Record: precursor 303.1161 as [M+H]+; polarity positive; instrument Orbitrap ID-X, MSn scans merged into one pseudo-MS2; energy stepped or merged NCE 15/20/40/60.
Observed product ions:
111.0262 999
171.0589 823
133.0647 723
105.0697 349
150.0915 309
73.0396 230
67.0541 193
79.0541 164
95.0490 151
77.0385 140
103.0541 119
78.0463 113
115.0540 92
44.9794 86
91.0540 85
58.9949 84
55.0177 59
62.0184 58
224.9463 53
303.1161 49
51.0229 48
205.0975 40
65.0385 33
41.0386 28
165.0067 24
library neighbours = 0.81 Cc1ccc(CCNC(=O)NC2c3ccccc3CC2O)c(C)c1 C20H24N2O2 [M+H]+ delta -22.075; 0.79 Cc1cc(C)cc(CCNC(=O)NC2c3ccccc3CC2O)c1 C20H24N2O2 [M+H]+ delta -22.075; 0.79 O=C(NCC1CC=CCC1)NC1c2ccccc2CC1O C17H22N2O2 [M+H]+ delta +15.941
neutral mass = 302.1089
candidate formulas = C16H18N2O2S (-0.2 ppm), C13H22ClF3S (+1.8 ppm), C9H15FN8OS (+4.9 ppm); 25 CHNOPSFCl formulas within 5 ppm
formula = C16H18N2O2S
fragments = 171.0589 C7H11N2OS+; 133.0647 C9H9O+; 111.0262 C6H7S+
groups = alcohol; urea; benzene ring; thiophene
smiles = Cc1ccc(CNC(=O)NC2c3ccccc3CC2O)s1
